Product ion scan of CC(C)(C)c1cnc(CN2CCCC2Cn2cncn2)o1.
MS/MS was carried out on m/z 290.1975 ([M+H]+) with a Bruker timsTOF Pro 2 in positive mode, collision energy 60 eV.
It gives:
(67.055,2) "C5H7+",(68.050,8) "C4H6N+",(69.070,4) "C5H9+",(77.039,9) "C6H5+",(79.055,17) "C6H7+",(80.050,22) "C5H6N+",(81.058,20) "C5H7N+",(84.081,2) "C5H10N+",(94.066,24) "C6H8N+",(96.081,100) "C6H10N+"
Ion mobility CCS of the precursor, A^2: 172.3
